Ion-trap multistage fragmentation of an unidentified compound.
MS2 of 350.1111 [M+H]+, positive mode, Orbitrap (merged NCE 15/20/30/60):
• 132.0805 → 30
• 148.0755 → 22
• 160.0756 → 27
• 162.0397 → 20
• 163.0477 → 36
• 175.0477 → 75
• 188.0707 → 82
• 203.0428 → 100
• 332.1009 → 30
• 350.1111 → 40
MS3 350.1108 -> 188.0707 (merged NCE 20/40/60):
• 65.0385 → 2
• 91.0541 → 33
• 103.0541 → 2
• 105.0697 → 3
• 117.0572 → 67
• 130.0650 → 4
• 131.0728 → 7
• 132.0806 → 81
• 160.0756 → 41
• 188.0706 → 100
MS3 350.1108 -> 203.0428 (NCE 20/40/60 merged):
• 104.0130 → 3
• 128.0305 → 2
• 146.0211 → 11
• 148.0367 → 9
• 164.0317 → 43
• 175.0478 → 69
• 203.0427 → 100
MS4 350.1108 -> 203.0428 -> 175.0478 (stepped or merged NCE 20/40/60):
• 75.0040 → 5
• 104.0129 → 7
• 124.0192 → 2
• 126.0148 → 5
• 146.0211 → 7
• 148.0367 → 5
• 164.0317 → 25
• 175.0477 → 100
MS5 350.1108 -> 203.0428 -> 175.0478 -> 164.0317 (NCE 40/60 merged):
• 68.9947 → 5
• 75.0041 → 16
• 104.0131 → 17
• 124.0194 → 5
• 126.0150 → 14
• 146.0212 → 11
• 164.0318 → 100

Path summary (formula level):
C17H15F3N3O2+ -(C6H5F3N2)-> C11H10NO2+
C17H15F3N3O2+ -(C9H9NO)-> C8H6F3N2O+ -(CO)-> C7H6F3N2+
1. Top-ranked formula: C17H14F3N3O2
2. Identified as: EiM08-38356
3. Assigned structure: Cn1ccc2c(OCC(=O)Nc3ccc(C(F)(F)F)cn3)cccc21
